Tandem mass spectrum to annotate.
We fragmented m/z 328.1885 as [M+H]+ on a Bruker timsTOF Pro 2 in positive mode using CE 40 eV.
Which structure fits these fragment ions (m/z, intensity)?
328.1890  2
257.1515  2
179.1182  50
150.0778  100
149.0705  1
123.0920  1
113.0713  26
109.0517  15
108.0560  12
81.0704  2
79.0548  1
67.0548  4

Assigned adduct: [M+H]+. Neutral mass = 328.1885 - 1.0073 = 327.1812 Da.
A 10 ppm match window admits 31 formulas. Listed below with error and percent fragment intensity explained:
C16H21N7O +1.4 ppm, 100%
C13H22FN7O2 -2.1 ppm, 100%
C14H26N5O2P -3.6 ppm, 100%
C15H26ClN5O -4.2 ppm, 100%
C15H25N3O5 +5.5 ppm, 100%
Fragment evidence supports C16H21N7O and C15H25N3O5 equally; accepted formula C16H21N7O at +1.4 ppm with RDBE 10.
Fragment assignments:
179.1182 C10H15N2O+, loss of C6H7N5
150.0778 C6H8N5+, loss of C10H14N2O
113.0713 C5H9N2O+, loss of C11H13N5
67.0548 C5H7+, loss of C11H15N7O
Here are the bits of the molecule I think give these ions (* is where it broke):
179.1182 *C1CCC(Cc2nnc(CC)o2)C1
150.0778 *Nc1cc(C)nc2ncnn12
113.0713 *Cc1nnc(CC)o1
67.0548 *C1CCC(*)C1
This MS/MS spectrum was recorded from CCc1nnc(CC2CCC(Nc3cc(C)nc4ncnn34)C2)o1, which has the formula C16H21N7O.
